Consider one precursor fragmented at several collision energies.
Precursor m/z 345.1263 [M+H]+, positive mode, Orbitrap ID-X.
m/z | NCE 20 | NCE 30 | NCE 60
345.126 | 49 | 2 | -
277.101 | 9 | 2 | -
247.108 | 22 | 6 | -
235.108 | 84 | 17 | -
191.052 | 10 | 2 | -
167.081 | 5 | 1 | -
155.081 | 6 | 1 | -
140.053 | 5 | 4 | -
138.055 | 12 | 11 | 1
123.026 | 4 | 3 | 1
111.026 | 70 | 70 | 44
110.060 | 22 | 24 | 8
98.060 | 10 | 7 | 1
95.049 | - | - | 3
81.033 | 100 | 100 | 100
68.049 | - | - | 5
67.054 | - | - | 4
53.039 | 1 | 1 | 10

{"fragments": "247.108 C13H15N2O3+, 235.108 C12H15N2O3+, 191.052 C11H11OS+, 138.055 C7H8NO2+, 111.026 C6H7S+, 110.060 C6H8NO+, 98.060 C5H8NO+, 81.033 C5H5O+", "formula": "C18H20N2O3S", "smiles": "Cc1noc(C)c1CC(=O)N(CCc1cccs1)Cc1ccoc1"}
